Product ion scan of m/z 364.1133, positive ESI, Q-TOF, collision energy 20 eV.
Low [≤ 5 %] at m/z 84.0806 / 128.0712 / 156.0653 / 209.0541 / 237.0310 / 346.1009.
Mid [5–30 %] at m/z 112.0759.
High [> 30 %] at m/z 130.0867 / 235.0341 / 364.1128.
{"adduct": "[M+H]+", "formula": "C17H18FN3O3S", "groups": "carboxylic acid, urea, benzene ring, piperidine, thiazole, aryl fluoride", "smiles": "C1CCC(C(=O)O)CN1C(=O)Nc1ncc(Cc2ccc(F)cc2)s1"}
